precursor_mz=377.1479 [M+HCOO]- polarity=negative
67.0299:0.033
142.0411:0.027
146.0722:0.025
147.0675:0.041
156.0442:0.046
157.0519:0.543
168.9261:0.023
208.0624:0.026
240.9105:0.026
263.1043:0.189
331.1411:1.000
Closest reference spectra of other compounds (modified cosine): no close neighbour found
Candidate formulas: C17H16N8 (-0.3 ppm), C13H27ClF2N2OS (-1.1 ppm), C8H22ClFN8O3 (+2.9 ppm), C14H22F2N4OS (+4.4 ppm), C11H26FN2O6P (-4.7 ppm); 24 CHNOPSFCl formulas within 5 ppm
MolecularFormula: C17H16N8
The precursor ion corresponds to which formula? C18H17N8O2-
Anyone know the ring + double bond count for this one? 14
Q: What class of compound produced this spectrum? Benzimidazoles
Any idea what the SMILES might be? c1cc(Nc2cc(C3CC3)[nH]n2)nc(Nc2ccc3nc[nH]c3c2)n1
Which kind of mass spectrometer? Orbitrap ID-X, MSn scans merged into one pseudo-MS2
CE: NCE 15/20/40/60 merged
